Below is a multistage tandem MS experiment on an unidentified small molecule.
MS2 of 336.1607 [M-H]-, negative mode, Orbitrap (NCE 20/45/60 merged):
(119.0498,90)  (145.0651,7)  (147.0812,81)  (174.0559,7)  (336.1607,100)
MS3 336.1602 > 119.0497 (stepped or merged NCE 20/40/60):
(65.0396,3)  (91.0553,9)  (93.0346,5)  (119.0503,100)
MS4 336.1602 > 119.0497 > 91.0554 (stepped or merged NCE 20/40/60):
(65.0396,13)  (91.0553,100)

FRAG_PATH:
C21H22NO3- -(C13H15NO2)-> C8H7O- -(CO)-> C7H7-
Formula: C21H23NO3
Smiles: COc1cccc(C2(NC(=O)C3CCCc4c(O)cccc43)CC2)c1
